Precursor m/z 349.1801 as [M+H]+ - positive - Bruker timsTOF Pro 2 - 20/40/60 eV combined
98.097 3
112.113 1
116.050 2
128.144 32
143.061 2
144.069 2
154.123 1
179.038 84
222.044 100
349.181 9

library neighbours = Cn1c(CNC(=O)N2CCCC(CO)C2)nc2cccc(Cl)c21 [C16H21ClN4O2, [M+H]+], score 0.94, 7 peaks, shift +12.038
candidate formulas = C18H25ClN4O (+3.3 ppm), C8H23ClF2N10O (+4.4 ppm), C15H28F4O2S (-5.1 ppm), C11H21F5N6O (+9.0 ppm); 51 CHNOPSFCl formulas within 10 ppm
formula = C18H25ClN4O
fragments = 222.044 C10H9ClN3O+; 179.038 C9H8ClN2+; 128.144 C8H18N+
smiles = CC1CCN(C(=O)NCc2nc3cccc(Cl)c3n2C)CC1(C)C
